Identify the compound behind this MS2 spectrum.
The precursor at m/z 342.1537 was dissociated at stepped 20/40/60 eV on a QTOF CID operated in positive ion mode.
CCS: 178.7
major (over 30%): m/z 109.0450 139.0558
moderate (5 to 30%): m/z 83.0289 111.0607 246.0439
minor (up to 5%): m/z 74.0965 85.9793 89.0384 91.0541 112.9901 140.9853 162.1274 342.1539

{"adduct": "[M+H]+", "neutral_mass": "341.1461", "precursor_ion": "C17H25FNO3S+", "fragments": "139.0558 C8H8FO+; 111.0607 C7H8F+; 109.0450 C7H6F+; 83.0289 C5H4F+", "diagnostic_ions": "109.0450 = fluorobenzyl", "formula": "C17H24FNO3S", "rdbe": "6", "groups": "amide; methoxy; benzene ring; aryl fluoride", "smiles": "COc1ccc(F)cc1CS(=O)CC(=O)NC1CCC(C)CC1"}
